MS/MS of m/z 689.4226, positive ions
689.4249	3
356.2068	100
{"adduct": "[2M+Na]+", "neutral_mass": "333.2165", "formula": "C17H27N5O2", "precursor_ion": "C34H54N10NaO4+", "fragments": "356.2068 C17H27N5NaO2+", "instrument": "Bruker timsTOF Pro 2", "collision_energy": "20 eV", "ccs": "253.2"}
